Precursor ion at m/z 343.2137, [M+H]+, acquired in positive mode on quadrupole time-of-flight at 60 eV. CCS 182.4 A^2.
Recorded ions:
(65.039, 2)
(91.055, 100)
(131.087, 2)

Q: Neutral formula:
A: C19H26N4O2
Q: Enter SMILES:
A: CCN(C(=O)NCc1cc(C)no1)C1CCN(Cc2ccccc2)C1
